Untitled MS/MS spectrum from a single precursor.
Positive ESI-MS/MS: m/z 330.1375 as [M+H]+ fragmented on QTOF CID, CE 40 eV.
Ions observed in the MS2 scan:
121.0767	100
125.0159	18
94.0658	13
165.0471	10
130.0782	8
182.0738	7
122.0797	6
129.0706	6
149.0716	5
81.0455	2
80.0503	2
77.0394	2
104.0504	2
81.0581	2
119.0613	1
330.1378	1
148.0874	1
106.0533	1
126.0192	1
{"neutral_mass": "329.1295", "precursor_ion": "C18H21ClN3O+", "fragments": "125.0159 C7H6Cl+, 121.0767 C7H9N2+, 94.0658 C6H8N+", "diagnostic_ions": "125.0159 = chlorobenzyl; 77.0394 = phenyl", "formula": "C18H20ClN3O", "rdbe": "10", "groups": "amide; benzene ring; pyrazole; aryl chloride", "smiles": "O=C(C1CCc2[nH]ncc2C1)N1CC(Cc2ccccc2Cl)C1"}
